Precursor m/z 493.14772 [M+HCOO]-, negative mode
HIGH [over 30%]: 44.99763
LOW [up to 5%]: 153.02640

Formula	C20H22F2N6O2S
Rdbe	12
Smiles	C1CN(Cc2nnnn2-c2ccc(F)c(F)c2)CCN1S(=O)(=O)c1ccc(C)cc1C
Instrument	Orbitrap ID-X
Collision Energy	60% (normalized)
